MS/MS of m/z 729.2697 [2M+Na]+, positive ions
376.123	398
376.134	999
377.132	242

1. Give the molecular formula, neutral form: C16H23N3O4S
2. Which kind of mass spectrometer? Bruker timsTOF Pro 2
3. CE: 20 eV
